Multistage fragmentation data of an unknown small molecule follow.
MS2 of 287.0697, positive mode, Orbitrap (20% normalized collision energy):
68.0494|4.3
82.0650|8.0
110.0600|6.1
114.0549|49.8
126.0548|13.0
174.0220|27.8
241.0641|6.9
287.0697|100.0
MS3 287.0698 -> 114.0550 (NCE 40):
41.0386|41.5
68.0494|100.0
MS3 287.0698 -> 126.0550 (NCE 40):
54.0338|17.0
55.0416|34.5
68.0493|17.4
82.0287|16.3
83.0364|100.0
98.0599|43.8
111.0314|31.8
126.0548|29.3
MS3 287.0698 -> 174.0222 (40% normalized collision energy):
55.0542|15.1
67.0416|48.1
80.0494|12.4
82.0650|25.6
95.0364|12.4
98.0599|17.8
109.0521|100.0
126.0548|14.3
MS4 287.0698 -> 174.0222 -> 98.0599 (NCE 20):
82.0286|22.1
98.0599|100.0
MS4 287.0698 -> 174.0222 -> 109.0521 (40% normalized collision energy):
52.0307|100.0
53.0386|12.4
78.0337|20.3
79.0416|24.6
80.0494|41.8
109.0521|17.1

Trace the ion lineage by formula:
C11H15N2O5S+ -(C6H7NO3S)-> C5H8NO2+
C11H15N2O5S+ -(C5H7NO2)-> C6H8NO3S+ -(CO2S)-> C5H8NO+
C11H15N2O5S+ -(C5H7NO2)-> C6H8NO3S+ -(HO2S)-> C6H7NO+
Question: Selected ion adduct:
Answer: [M+H]+
Question: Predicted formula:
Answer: C11H14N2O5S
Question: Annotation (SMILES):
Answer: C=CCN(CC(=O)O)S(=O)(=O)c1cncc(OC)c1
